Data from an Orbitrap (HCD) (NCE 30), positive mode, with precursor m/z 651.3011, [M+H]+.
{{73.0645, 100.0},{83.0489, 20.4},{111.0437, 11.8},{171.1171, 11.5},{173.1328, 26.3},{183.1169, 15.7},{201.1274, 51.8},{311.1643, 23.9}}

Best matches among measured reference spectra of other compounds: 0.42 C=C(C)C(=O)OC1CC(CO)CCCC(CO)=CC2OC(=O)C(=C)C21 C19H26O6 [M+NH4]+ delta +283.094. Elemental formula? C33H46O13. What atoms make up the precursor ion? C33H47O13+. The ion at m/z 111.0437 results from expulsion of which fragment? C27H40O11. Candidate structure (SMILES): C1=COC2OC(C3(C)C(C)CC(OC(C)=O)C4(COC(C)=O)C3CC(OC(C)=O)C(OC(=O)C(C)(CC)OC(C)=O)C43CO3)CC12. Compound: Clerodendrin b acetate. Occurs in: Volkameria inermis.
